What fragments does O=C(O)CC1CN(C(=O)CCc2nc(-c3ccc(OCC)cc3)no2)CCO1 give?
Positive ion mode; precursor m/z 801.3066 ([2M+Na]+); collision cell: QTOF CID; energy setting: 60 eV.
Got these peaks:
mz,intensity,formula
150.053,221,C6H9NNaO2+
185.069,61,C9H10N2NaO+
222.072,42,
228.087,215,
412.148,999,C19H23N3NaO6+
Collision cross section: 267.5
